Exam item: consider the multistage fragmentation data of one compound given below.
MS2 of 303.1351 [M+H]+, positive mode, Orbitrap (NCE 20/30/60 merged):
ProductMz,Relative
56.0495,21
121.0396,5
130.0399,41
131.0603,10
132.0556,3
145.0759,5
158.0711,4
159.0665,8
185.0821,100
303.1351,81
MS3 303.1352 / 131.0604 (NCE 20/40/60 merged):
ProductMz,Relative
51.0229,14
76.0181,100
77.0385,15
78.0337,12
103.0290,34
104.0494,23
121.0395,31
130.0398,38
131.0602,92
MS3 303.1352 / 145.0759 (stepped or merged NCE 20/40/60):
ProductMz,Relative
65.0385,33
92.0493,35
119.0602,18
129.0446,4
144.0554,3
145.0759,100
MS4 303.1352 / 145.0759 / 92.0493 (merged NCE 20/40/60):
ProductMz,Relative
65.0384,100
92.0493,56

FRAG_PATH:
C17H15N6+, minus C9H8N4 gives C8H7N2+
C17H15N6+, minus C8H6N4 gives C9H9N2+, minus C3H3N gives C6H6N+
Candidate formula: C17H14N6. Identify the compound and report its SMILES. c1ccc2c(c1)ncn2C1CN(c2ncnc3cnccc23)C1.
